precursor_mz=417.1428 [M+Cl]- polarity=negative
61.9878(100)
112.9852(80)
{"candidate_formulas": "C17H21F3N6O (+1.3 ppm), C18H26N2O7 (-1.6 ppm), C14H22F4N6O2 (-1.7 ppm), C18H29ClF2O4 (+3.0 ppm); 42 CHNOPSFCl formulas within 5 ppm", "formula": "C17H21F3N6O", "smiles": "O=C(NCc1ccnc(-n2ccnc2)c1)NCC1CCN(CC(F)(F)F)C1", "instrument": "Orbitrap ID-X", "collision_energy": "30% (normalized)"}
